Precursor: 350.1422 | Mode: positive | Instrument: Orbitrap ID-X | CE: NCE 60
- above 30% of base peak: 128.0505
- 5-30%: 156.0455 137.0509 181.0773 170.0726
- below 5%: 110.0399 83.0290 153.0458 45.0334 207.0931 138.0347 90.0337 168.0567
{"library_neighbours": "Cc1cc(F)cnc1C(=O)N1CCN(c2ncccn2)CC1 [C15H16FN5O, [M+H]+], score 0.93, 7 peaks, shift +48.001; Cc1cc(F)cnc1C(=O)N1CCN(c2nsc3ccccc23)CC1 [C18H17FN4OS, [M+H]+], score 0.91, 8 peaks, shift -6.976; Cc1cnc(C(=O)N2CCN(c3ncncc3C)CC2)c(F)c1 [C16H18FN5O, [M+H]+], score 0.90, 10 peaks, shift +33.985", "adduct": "[M+H]+", "candidate_formulas": "C16H17F2N5O2 (-0.3 ppm), C13H26F3NO2S2 (-2.2 ppm), C13H24ClN5O2S (+2.9 ppm), C19H16FN5O (+3.0 ppm), C11H17F6N5O (+3.4 ppm); 32 CHNOPSFCl formulas within 5 ppm", "formula": "C16H17F2N5O2", "fragments": "181.0773 C9H10FN2O+, 170.0726 C7H9FN3O+, 137.0509 C7H6FN2+, 110.0399 C6H5FN+", "rdbe": "10", "smiles": "Cc1cc(C(=O)N2CCN(c3nc(C)c(F)c(=O)[nH]3)CC2)ncc1F"}
